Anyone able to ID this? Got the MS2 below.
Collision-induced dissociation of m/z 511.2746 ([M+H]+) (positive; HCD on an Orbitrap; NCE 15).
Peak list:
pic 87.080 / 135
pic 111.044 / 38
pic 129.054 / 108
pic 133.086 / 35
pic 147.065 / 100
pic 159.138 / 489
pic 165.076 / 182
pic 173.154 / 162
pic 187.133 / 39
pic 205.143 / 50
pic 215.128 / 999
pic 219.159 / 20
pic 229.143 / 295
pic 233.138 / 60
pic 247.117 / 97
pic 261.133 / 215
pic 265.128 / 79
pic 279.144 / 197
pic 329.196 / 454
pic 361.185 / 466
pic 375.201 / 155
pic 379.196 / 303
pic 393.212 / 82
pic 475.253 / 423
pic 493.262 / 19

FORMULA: C23H42O12
GROUPS: ester; alcohol
SMILES: CCC(C)C(O)C(=O)OC(C(=O)OC(C(=O)OCC(O)C(O)C(O)C(O)CO)C(C)CC)C(C)C
